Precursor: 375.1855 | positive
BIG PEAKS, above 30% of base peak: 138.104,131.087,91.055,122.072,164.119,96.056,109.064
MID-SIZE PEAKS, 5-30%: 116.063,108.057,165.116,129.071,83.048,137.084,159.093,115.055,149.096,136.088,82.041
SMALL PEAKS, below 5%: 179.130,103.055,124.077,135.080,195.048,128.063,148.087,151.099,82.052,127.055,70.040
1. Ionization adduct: [M+H]+
2. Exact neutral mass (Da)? 374.1776
3. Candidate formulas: C14H29F2N2O5P (0.0 ppm), C19H26N4O2S (+1.5 ppm), C16H28Cl2N6 (+7.9 ppm), C19H31FO2S2 (+8.7 ppm); 78 CHNOPSFCl formulas within 10 ppm
4. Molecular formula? C19H26N4O2S
5. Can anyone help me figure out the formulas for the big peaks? 164.119 C9H14N3+; 138.104 C7H12N3+; 131.087 C10H11+; 122.072 C6H8N3+; 116.063 C9H8+; 108.057 C5H6N3+; 96.056 C4H6N3+; 91.055 C7H7+
6. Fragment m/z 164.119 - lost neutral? C10H13NO2S
7. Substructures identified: sulfonamide, benzene ring
8. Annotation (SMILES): CC(NS(=O)(=O)c1ccc2c(c1)CCCC2)c1nnc2n1CCCCC2
9. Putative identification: N-[(1R)-1-{5H,6H,7H,8H,9H-[1,2,4]triazolo[4,3-a]azepin-3-yl}ethyl]-5,6,7,8-tetrahydronaphthalene-2-sulfonamide
10. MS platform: Bruker timsTOF Pro 2
11. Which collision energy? 60 eV
12. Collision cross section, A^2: 193.4
